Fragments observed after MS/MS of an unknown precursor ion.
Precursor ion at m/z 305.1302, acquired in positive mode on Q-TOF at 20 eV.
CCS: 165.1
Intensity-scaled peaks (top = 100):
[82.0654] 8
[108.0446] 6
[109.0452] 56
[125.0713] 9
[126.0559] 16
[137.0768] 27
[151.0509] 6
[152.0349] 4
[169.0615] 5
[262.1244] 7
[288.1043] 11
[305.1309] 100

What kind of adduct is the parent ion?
[M+H]+
Molecular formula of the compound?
C16H17FN2O3
Notes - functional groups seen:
ester; amide; benzene ring; aryl fluoride
Connectivity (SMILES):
Cn1cc(C(N)=O)cc1C(=O)OCCCc1ccc(F)cc1
